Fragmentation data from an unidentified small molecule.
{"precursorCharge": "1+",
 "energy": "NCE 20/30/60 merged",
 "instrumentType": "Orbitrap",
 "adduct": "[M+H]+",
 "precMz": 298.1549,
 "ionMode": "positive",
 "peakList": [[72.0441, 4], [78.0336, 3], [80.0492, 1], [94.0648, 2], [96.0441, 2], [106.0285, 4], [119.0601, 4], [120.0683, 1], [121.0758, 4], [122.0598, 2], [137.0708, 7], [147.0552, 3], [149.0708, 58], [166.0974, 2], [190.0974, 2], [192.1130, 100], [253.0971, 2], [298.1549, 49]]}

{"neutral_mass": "297.1477", "precursor_ion": "C17H20N3O2+", "fragments": "192.1130 C10H14N3O+, 149.0708 C8H9N2O+, 147.0552 C8H7N2O+, 137.0708 C7H9N2O+, 121.0758 C7H9N2+, 119.0601 C7H7N2+, 106.0285 C6H4NO+, 72.0441 C3H6NO+", "formula": "C17H19N3O2", "rdbe": "10", "groups": "amide; aniline nitrogen; benzene ring; pyridine", "smiles": "CN(C)C(=O)c1ccc(N2CCOc3ccccc3C2)nc1"}
